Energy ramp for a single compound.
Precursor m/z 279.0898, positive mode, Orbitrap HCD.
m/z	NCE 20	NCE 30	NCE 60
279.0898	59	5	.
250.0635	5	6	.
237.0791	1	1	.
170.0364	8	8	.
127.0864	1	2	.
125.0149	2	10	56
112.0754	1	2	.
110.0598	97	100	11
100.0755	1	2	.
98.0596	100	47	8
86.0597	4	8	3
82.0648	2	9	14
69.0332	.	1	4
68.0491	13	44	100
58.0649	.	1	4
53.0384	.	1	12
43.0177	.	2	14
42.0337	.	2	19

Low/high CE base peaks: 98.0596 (C5H8NO+) / 68.0491 (C4H6N+).
Adduct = [M+H]+
Fragments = 125.0149 C7H6Cl+, 110.0598 C6H8NO+, 98.0596 C5H8NO+, 82.0648 C5H8N+, 68.0491 C4H6N+, 43.0177 C2H3O+, 42.0337 C2H4N+
Formula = C14H15ClN2O2
Smiles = c1(CNC(=O)Cc2cccc(Cl)c2)c(C)noc1C
